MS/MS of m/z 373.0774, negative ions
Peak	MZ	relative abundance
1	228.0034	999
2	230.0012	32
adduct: [M+HCOO]-
formula: C15H15ClF2N2O2
fragments: 228.0034 C10H5ClF2NO-
smiles: CC(C)NC(=O)COc1cc(C(F)F)nc2ccc(Cl)cc12
instrument: Bruker timsTOF Pro 2
collision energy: 20 eV
ccs: 182.3
